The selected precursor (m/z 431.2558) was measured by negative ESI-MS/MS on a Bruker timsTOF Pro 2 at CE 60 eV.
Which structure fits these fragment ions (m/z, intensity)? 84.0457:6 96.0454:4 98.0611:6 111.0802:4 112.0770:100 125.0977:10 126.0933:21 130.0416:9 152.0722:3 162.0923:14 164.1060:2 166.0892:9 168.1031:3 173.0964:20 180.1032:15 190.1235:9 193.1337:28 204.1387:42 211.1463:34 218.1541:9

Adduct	[M+HCOO]-
Formula	C23H34N2O3
Fragments	211.1463 C11H19N2O2-, 204.1387 C13H18NO-, 193.1337 C11H17N2O-, 126.0933 C7H12NO-, 112.0770 C6H10NO-
Smiles	CC1(C(=O)NCC2(O)CCN(C(=O)CC(c3ccccc3)C(C)C)C2)CCC1
Name	N-{[3-hydroxy-1-(4-methyl-3-phenylpentanoyl)pyrrolidin-3-yl]methyl}-1-methylcyclobutane-1-carboxamide
